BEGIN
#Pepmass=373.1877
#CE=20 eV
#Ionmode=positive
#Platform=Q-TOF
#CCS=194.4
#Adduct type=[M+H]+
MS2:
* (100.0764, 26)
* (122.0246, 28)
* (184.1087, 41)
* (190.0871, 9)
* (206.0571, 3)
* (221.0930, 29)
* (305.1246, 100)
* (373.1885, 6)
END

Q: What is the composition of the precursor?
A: C19H25N4O4+
Q: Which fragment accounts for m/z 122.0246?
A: C6H4NO2+
Q: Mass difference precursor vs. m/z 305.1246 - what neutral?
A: C5H8
Q: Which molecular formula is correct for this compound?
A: C19H24N4O4
Q: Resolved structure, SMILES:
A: c1cc(OC2CCCC2)ncc1C(=O)N1CC(OC)CC1c1nnc(C)o1
